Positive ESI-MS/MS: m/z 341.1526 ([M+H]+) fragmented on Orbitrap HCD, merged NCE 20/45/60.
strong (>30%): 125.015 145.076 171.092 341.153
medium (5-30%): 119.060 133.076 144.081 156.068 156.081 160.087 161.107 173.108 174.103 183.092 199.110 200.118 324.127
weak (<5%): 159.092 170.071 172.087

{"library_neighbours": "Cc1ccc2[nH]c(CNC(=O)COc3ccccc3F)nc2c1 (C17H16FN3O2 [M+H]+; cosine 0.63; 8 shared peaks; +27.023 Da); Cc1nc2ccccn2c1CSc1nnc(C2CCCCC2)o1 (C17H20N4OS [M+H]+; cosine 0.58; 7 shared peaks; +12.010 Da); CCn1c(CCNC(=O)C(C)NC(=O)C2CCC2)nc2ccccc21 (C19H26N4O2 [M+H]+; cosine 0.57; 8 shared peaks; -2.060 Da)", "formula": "C19H21ClN4", "diagnostic_ions": "125.015 = chlorobenzyl", "name": "Liproxstatin-1", "smiles": "N(Cc1cccc(Cl)c1)=C1Nc2ccccc2NC12CCNCC2"}
